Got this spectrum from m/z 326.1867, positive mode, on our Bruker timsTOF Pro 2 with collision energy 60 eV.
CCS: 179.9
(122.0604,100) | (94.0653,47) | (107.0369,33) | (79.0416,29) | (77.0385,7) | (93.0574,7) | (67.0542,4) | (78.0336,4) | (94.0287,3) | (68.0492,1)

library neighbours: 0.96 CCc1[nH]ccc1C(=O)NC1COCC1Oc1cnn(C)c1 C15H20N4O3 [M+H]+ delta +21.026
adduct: [M+H]+
formula: C19H23N3O2
groups: amide, lactam, benzene ring
smiles: CCc1[nH]ccc1C(=O)NCC1CC(=O)N(C)C1c1ccccc1
